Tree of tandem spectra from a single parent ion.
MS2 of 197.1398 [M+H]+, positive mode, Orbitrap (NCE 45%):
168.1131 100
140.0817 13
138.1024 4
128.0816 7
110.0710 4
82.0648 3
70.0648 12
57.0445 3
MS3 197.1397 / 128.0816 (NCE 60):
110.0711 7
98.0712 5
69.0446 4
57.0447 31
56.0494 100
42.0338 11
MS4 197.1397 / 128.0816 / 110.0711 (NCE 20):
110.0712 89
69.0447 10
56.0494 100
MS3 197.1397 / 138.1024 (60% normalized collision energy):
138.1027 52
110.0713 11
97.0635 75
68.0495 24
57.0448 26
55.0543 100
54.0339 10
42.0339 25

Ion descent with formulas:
C9H17N4O+, minus C4H7N gives C5H10N3O+, minus H2O gives C5H8N3+
C9H17N4O+, minus C2H5NO gives C7H12N3+
1. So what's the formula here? C9H16N4O
2. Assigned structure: Cn1c(CO)nnc1C1CCCNC1
